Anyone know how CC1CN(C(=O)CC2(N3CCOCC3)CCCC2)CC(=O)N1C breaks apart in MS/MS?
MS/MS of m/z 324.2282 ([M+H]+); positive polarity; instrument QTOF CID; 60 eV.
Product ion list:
67.0540 0.04 [C5H7+]
70.0652 0.09 [C4H8N+]
72.0809 0.05 [C4H10N+]
79.0540 0.05 [C6H7+]
81.0699 0.08 [C6H9+]
82.0646 0.02 [C5H8N+]
88.0758 0.12 [C4H10NO+]
100.0767 0.03 [C5H10NO+]
110.0967 0.08 [C7H12N+]
126.0920 0.02 [C7H12NO+]
127.0869 0.20 [C6H11N2O+]
129.1026 0.09 [C6H13N2O+]
154.1233 1.00 [C9H16NO+]
180.1382 0.04 [C11H18NO+]
CCS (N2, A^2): 180.1
